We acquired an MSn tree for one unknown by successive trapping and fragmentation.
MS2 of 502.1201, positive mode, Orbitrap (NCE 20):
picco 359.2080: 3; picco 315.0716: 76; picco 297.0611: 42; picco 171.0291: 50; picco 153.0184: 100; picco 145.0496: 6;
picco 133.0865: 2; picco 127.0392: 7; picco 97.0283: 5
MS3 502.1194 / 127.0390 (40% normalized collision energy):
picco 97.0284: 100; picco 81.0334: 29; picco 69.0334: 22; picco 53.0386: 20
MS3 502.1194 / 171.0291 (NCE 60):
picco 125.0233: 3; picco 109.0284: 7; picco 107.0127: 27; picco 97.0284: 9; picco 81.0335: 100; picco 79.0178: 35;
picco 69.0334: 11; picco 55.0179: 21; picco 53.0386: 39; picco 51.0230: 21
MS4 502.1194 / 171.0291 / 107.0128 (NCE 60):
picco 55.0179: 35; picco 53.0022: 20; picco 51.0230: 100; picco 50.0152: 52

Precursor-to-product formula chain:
C20H24NO14+, minus C14H17NO11 gives C6H7O3+
C20H24NO14+, minus C13H17NO9 gives C7H7O5+, minus CH4O3 gives C6H3O2+
- Precursor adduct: [M+NH4]+
- Formula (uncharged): C20H20O14
- Natural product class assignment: Shikimates and Phenylpropanoids / Phenolic acids (C6-C1)
- SMILES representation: O=C(OCC1OC(OC(=O)c2cc(O)c(O)c(O)c2)C(O)C(O)C1O)c1cc(O)c(O)c(O)c1
